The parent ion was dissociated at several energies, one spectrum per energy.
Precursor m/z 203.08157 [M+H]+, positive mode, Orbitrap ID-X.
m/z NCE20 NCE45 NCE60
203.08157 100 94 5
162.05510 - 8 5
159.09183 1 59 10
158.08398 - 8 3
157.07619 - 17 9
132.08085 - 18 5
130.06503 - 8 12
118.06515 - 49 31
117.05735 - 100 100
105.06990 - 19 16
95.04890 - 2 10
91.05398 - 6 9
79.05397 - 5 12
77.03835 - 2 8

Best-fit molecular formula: C11H10N2O2. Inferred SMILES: Cc1cc(-n2ccnc2)ccc1C(=O)O. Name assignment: 4-(1H-imidazol-1-yl)-2-methylbenzoic acid.
